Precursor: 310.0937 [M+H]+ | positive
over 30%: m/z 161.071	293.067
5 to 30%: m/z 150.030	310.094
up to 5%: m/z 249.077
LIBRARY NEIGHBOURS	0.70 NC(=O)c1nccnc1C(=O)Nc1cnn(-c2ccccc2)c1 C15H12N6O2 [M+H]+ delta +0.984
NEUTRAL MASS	309.0862
CANDIDATE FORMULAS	C15H11N5O3 (+0.8 ppm), C7H12F5N5O3 (+1.3 ppm), C11H15F3N3O2P (+3.3 ppm); 24 CHNOPSFCl formulas within 5 ppm
FORMULA	C15H11N5O3
FRAGMENTS	293.067 C15H9N4O3+, 249.077 C14H9N4O+, 161.071 C9H9N2O+, 150.030 C6H4N3O2+
SMILES	NC(=O)c1nccnc1C(=O)Nc1cccc(-c2ncco2)c1
INSTRUMENT	Orbitrap ID-X
COLLISION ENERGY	15% (normalized)
